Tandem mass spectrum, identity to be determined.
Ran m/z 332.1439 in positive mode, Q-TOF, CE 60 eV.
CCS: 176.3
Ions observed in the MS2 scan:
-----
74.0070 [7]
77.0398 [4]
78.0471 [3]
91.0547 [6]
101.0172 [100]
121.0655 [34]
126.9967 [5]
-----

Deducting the [M+H]+ adduct from the precursor gives 332.1439 - 1.0073 = 331.1366 Da.
Elemental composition C17H21N3O2S (+3.6 ppm, RDBE 9), picked from 52 formulas within 10 ppm.
Annotated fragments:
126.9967 C4H3N2OS+, loss of C13H19NO
121.0655 C8H9O+, loss of C9H13N3OS
101.0172 C3H5N2S+, loss of C14H17NO2
91.0547 C7H7+, loss of C10H15N3O2S; benzyl/tropylium
77.0398 C6H5+, loss of C11H17N3O2S; phenyl
Interpreted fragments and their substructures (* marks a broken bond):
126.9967 *C(=O)Nc1nccs1
121.0655 *C(*)c1ccc(OC)cc1
101.0172 *Nc1nccs1
77.0398 *c1ccc(*)cc1
It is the C17H21N3O2S compound drawn as COc1ccc(C2CCCCCN2C(=O)Nc2nccs2)cc1.
